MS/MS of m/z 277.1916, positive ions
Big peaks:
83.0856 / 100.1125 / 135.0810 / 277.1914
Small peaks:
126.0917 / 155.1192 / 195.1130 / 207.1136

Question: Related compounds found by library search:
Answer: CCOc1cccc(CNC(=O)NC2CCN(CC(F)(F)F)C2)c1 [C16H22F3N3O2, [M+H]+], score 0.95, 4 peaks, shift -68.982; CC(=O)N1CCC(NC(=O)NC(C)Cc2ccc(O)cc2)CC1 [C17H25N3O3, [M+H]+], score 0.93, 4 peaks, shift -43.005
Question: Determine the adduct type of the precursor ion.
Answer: [M+H]+
Question: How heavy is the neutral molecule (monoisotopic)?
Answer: 276.1838
Question: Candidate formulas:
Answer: C9H24N8S (-0.5 ppm), C16H24N2O2 (+2.0 ppm), C13H25FN2O3 (-2.2 ppm), C11H25ClN6 (+5.1 ppm), C9H21FN8O (+7.6 ppm); 7 CHNOPSFCl formulas within 10 ppm
Question: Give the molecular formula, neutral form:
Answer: C16H24N2O2
Question: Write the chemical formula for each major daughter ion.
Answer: 135.0810 C9H11O+; 126.0917 C7H12NO+; 100.1125 C6H14N+; 83.0856 C6H11+
Question: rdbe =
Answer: 6
Question: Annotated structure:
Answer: COc1cc(CNC(=O)NCC2CC2(C)C)ccc1C
Question: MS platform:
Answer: Bruker timsTOF Pro 2
Question: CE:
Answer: 20 eV
Question: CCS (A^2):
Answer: 168.2
